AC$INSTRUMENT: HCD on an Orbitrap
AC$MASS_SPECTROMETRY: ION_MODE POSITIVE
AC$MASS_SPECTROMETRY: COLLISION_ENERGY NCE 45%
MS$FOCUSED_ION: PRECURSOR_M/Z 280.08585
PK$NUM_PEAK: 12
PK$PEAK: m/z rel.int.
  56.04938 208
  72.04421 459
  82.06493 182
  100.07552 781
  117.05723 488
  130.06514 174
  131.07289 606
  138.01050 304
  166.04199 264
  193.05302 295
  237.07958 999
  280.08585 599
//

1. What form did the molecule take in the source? [M+H]+
2. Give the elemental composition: C13H14ClN3O2
3. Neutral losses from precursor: CHNO (isocyanic acid) to 237.07958
4. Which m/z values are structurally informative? 100.07552 = methylene-morpholinium
5. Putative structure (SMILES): O=C1N=C(N2CCOCC2)CN1c1ccc(Cl)cc1
6. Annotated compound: Imepitoin
